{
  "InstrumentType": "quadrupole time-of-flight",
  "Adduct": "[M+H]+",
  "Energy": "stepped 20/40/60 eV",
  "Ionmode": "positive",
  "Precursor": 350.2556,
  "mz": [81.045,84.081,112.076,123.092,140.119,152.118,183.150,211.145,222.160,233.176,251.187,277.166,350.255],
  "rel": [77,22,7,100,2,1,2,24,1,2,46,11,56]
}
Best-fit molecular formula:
C18H31N5O2
Annotate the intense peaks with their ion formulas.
251.187 C13H23N4O+, 123.092 C7H11N2+, 81.045 C4H5N2+
Putative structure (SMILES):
CC(C)CNC(=O)N1CCCC(C(=O)NCc2ccn(C(C)C)n2)C1
